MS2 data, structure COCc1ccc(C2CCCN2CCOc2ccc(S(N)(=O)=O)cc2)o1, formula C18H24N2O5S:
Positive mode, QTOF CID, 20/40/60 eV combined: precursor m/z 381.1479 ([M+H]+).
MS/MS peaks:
      mass I(rel) [%] assignment
--------------------------------
   77.0394         16      C6H5+
   79.0551         10      C6H7+
   91.0549          8      C7H7+
  103.0551          6      C8H7+
  105.0706         26      C8H9+
  107.0498        100     C7H7O+
  119.0498          2     C8H7O+
  121.0654         18     C8H9O+
  133.0656          7     C9H9O+
  148.0763          5   C9H10NO+
  165.0918         21  C10H13O2+
  212.0385         39 C9H10NO3S+
  229.0649         52
  255.0803          4 C11H15N2O3S+
  349.1227         24 C17H21N2O4S+
  381.1488        100 C18H25N2O5S+
CCS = 186.7
